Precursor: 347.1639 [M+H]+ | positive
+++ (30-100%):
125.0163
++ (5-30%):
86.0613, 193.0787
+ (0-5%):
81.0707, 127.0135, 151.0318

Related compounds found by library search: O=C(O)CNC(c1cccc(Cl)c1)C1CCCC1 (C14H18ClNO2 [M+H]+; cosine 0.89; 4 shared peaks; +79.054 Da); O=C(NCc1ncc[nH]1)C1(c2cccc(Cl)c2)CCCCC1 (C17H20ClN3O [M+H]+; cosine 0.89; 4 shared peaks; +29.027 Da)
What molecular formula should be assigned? C18H23ClN4O
SMILES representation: c1cc(Cl)ccc1C(C1CCCC1)N(C)C(=O)CCn1cncn1
MS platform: Bruker timsTOF Pro 2
CE: 40 eV
Collision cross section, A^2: 178.8
